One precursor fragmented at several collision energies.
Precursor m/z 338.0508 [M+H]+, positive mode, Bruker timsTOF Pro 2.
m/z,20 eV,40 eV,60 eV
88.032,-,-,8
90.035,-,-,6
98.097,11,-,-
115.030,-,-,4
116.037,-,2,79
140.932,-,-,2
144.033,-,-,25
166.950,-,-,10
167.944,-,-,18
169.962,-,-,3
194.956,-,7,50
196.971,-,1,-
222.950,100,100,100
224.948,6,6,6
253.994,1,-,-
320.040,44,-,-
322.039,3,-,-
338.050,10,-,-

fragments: 320.040 C14H15BrN3O+; 222.950 C8H4BrN2O+; 194.956 C7H4BrN2+; 144.033 C8H4N2O+; 116.037 C7H4N2+; 98.097 C6H12N+
formula: C14H16BrN3O2
smiles: CN(CC1(CO)CC1)C(=O)c1cnn2cccc(Br)c12
